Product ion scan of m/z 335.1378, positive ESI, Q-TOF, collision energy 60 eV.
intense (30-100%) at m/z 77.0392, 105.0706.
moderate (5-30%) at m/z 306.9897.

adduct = [M+H-H2O]+
neutral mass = 352.1423
formula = C20H20N2O4
diagnostic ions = 77.0392 = phenyl
smiles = Cc1c(C(C)NC(=O)COc2ccc(C(N)=O)cc2)oc2ccccc12
